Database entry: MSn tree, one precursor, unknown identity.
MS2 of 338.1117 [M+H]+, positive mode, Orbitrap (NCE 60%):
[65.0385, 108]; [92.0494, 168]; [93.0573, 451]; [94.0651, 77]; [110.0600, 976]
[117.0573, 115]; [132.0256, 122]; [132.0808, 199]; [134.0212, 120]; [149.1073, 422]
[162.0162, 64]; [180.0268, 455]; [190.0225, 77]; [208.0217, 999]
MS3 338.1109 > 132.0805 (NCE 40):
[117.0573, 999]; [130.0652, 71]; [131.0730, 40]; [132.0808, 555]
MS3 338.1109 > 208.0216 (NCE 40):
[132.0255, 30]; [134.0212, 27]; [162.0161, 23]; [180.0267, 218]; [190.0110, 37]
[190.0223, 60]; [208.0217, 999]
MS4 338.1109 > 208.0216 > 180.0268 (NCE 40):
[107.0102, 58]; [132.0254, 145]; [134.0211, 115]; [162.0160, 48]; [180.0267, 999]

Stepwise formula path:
C16H15F3N3O2+ -(C7H5F3N2O2)-> C9H10N+
C16H15F3N3O2+ -(C6H11FN2)-> C10H4F2NO2+ -(CO)-> C9H4F2NO+
What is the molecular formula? C16H14F3N3O2
Elucidated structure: O=C(c1cc(C(F)(F)F)c[nH]c1=O)N(Cc1ccccn1)C1CC1
